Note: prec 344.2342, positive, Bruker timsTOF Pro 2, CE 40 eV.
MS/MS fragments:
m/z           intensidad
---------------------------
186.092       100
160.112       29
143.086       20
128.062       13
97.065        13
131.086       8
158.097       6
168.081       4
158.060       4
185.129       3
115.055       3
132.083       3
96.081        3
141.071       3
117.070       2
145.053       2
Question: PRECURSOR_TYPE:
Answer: [M+H]+
Question: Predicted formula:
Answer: C20H29N3O2
Question: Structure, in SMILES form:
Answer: CN(C)C1(CNC(=O)N2CCC=C(c3ccccc3)C2)CCOCC1
